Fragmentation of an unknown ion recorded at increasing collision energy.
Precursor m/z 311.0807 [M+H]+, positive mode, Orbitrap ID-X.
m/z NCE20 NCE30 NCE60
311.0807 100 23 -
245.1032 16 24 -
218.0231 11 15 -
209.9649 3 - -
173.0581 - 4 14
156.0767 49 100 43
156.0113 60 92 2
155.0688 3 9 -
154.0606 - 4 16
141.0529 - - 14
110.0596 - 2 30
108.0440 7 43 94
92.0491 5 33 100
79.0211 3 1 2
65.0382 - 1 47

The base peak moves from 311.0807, C12H15N4O4S+, at the lowest energy to 92.0491, C6H6N+, at the highest.
Give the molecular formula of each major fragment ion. 218.0231 C6H8N3O4S+; 156.0767 C6H10N3O2+; 156.0113 C6H6NO2S+; 154.0606 C6H8N3O2+; 141.0529 C5H7N3O2+; 92.0491 C6H6N+
Neutral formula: C12H14N4O4S
Class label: Benzenesulfonamides
Compound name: sulfadimethoxine
Compound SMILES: COc1cc(NS(=O)(=O)c2ccc(N)cc2)nc(OC)n1
